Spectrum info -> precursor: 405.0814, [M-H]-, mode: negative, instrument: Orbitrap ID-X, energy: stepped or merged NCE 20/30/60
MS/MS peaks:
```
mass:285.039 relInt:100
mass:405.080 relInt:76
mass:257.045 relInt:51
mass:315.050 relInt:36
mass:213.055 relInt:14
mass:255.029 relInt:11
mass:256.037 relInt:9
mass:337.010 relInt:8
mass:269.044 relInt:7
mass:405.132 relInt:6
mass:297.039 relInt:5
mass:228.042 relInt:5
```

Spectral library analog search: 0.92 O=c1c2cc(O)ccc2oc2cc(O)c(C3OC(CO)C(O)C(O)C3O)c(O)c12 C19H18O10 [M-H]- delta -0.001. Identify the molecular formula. C19H18O10. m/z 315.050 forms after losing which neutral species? C3H6O3. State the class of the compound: Benzopyrans / 1-benzopyrans. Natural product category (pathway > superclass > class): Shikimates and Phenylpropanoids > Xanthones > Plant xanthones. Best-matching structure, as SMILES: O=c1c2cc(O)ccc2oc2c(C3OC(CO)C(O)C(O)C3O)c(O)cc(O)c12. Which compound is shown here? Lancerin. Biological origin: Polygala tenuifolia, Polygala caudata and 2 more.
